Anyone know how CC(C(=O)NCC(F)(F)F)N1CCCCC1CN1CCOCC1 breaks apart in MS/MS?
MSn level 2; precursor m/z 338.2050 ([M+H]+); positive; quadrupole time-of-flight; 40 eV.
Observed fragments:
**Dominant [>30%]** 124.1125 [C8H14N+]	140.1074 [C8H14NO+]	251.1372 [C11H18F3N2O+]
**Intermediate [5-30%]** 81.0706 [C6H9+]	97.0893 [C6H11N+]	98.0969 [C6H12N+]	112.1126 [C7H14N+]	126.0918 [C7H12NO+]	152.1073 [C9H14NO+]	197.0903 [C7H12F3N2O+]
**Minor [<5%]** 79.0550	82.0659 [C5H8N+]	96.0814 [C6H10N+]	100.0761 [C5H10NO+]	223.1424 [C10H18F3N2+]
Collision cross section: 172.9
